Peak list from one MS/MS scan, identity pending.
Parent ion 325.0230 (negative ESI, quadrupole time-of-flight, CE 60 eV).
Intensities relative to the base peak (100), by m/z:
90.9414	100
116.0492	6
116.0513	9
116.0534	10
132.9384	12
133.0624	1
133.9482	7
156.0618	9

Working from [M-H]-: M = 325.0230 + 1.0073 = 326.0303 Da.
112 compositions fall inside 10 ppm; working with C11H13ClF2N2O3S (-0.2 ppm; RDBE 5).
Sub-formulas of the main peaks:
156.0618 C8H8F2N-, loss of C3H4ClNO3S
132.9384 C3ClNOS-, loss of C8H12F2NO2
116.0513 C5H7FNO-, loss of C6H5ClFNO2S
Proposed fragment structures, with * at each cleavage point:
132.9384 *c1snc(O)c1Cl
Compound: Oc1nsc(C(=O)NCC2(O)CCC(F)(F)CC2)c1Cl; Formula: C11H13ClF2N2O3S
